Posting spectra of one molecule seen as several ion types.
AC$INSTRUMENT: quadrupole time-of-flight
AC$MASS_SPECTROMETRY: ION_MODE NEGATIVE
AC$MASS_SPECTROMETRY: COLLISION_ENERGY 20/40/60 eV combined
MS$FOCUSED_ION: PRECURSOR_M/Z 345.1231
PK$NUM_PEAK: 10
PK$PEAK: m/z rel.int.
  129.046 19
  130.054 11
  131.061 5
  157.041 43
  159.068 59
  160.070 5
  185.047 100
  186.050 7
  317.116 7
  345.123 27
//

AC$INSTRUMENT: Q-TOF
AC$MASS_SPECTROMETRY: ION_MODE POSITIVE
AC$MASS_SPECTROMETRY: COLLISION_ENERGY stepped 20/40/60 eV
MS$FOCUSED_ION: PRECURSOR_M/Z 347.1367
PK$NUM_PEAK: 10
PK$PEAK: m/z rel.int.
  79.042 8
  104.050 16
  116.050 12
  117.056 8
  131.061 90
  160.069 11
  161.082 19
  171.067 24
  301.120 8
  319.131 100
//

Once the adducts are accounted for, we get 346.1304 from 345.1231 as [M-H]-; 346.1294 from 347.1367 as [M+H]+.
State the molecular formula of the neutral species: C17H14N8O. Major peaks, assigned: from the [M+H]+ precursor, 171.067 C9H7N4+; 161.082 C8H9N4+; 117.056 C8H7N+; 116.050 C8H6N+; 104.050 C7H6N+. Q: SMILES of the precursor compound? O=C(Cc1ccc(-n2cnnn2)cc1)Nc1cc(-c2ccncc2)n[nH]1.
